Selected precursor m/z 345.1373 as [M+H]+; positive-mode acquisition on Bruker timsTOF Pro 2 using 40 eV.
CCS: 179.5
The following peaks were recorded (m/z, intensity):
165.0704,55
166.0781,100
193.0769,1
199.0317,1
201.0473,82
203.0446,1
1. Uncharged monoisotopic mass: 344.1292
2. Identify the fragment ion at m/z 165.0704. C13H9+
3. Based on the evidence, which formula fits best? C19H21ClN2O2
4. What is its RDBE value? 10
5. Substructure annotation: carboxylic acid, tertiary amine, benzene ring, piperazine, aryl chloride
6. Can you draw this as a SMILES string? O=C(O)CN1CCN(C(c2ccccc2)c2ccccc2Cl)CC1
7. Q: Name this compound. 2-{4-[(2-chlorophenyl)(phenyl)methyl]piperazin-1-yl}acetic acid
